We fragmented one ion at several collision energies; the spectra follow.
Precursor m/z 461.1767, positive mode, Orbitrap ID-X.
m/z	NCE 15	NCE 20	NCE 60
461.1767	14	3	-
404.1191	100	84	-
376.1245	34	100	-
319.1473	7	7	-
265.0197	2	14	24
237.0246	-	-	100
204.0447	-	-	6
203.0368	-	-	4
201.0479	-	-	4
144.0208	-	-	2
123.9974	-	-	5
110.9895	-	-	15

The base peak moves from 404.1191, C20H23ClN3O2S+, at the lowest energy to 237.0246, C11H10ClN2S+, at the highest.
1. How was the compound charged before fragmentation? [M+H]+
2. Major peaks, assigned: 404.1191 C20H23ClN3O2S+; 376.1245 C19H23ClN3OS+; 265.0197 C12H10ClN2OS+; 237.0246 C11H10ClN2S+; 110.9895 C5H3OS+
3. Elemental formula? C23H29ClN4O2S
4. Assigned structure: Cc1ncc(Cl)cc1NCc1ccc(C(=O)NC(CC2CCCC2)C(=O)NC2CC2)s1
